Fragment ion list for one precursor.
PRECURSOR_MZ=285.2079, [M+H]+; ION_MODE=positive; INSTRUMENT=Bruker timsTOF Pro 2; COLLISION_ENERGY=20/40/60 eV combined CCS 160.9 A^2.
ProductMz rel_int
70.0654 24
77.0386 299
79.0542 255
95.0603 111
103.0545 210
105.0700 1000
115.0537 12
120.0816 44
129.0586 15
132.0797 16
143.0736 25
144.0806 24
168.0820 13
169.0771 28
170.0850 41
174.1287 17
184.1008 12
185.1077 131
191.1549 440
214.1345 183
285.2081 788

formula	C17H24N4
name	[(3-methyl-1H-pyrazol-4-yl)methyl]({3-[(pyrrolidin-1-yl)methyl]phenyl}methyl)amine
smiles	Cc1n[nH]cc1CNCc1cccc(CN2CCCC2)c1
